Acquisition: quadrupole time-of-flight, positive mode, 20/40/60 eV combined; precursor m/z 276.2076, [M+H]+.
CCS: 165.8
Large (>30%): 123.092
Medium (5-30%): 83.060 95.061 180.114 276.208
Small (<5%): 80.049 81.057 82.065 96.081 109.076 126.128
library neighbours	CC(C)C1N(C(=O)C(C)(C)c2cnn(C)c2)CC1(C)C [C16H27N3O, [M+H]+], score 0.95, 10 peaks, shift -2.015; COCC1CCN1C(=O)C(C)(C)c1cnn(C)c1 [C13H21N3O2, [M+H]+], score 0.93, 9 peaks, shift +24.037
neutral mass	275.1998
candidate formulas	C16H25N3O (+2.0 ppm), C13H26FN3O2 (-2.1 ppm), C9H22FN9 (+7.6 ppm); 5 CHNOPSFCl formulas within 10 ppm
formula	C16H25N3O
fragments	180.114 C9H14N3O+, 123.092 C7H11N2+, 83.060 C4H7N2+
smiles	n1(C)cc(C(C)(C)C(=O)N2CC(C)(C)C2C2CC2)cn1
